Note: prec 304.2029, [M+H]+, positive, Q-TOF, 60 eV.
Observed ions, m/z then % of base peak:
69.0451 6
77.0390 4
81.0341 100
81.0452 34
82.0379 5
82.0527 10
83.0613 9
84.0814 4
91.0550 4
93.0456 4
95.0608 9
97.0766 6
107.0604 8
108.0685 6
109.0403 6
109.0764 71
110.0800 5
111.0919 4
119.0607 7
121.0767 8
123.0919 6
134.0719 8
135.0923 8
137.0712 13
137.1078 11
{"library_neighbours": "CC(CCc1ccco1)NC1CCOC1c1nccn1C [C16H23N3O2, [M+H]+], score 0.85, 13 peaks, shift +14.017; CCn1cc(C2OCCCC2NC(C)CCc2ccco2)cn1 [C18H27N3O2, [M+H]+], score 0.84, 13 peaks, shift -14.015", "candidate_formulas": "C17H25N3O2 (+3.1 ppm), C12H26ClN7 (+5.9 ppm), C14H29N3O2S (-8.0 ppm); 11 CHNOPSFCl formulas within 10 ppm", "formula": "C17H25N3O2", "precursor_ion": "C17H26N3O2+", "fragments": "109.0764 C6H9N2+, 81.0452 C4H5N2+, 81.0341 C5H5O+", "smiles": "CCn1ccnc1C1OCCC1NC(C)CCc1ccco1"}
